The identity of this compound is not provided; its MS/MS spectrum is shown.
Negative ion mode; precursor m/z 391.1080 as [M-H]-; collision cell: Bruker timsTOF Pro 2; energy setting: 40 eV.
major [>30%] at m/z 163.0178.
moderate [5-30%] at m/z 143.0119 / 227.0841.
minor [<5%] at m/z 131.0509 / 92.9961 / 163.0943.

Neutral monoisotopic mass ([M-H]-): 391.1080 + 1.0073 = 392.1153 Da
Mass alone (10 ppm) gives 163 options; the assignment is C20H16F4N2O2, error +1.2 ppm, RDBE 12.
Consistent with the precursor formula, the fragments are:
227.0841 C13H11N2O2-, loss of C7H4F4
163.0178 C7H3F4-, loss of C13H12N2O2
143.0119 C7H2F3-, loss of C13H13FN2O2
Fragment-to-structure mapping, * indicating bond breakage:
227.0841 *C(=O)NCCc1coc(-c2ccc(C)cc2)n1
163.0178 *c1ccc(C(F)(F)F)c(F)c1
Structure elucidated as Fc1cc(C(=O)NCCc2coc(-c3ccc(C)cc3)n2)ccc1C(F)(F)F; its formula is C20H16F4N2O2.
Other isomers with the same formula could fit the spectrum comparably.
